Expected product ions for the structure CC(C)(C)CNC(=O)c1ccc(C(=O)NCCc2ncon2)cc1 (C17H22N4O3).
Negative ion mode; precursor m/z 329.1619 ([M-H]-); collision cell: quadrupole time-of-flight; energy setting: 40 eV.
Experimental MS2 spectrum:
94.0419 (rel. int. 8) / 190.1234 (rel. int. 100) / 234.1308 (rel. int. 9) / 245.1301 (rel. int. 8) / 248.1398 (rel. int. 97) / 274.1561 (rel. int. 6) / 283.1585 (rel. int. 34) / 329.1659 (rel. int. 5)
Collision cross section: 195.4
